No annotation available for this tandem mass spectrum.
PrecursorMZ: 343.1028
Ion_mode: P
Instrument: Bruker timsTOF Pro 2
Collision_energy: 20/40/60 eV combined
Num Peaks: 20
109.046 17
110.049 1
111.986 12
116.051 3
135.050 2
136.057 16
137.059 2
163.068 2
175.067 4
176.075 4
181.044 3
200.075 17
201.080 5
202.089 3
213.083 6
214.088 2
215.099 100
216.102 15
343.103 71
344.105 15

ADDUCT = [M+H]+
NEUTRAL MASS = 342.0951
PRECURSOR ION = C17H16FN4OS+
FRAGMENTS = 215.099 C13H12FN2+; 213.083 C13H10FN2+; 200.075 C12H9FN2+; 111.986 C4H2NOS+; 109.046 C7H6F+
FORMULA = C17H15FN4OS
RDBE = 12
SMILES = O=C(c1cscn1)N1CCCC1c1nc(-c2ccccc2F)c[nH]1
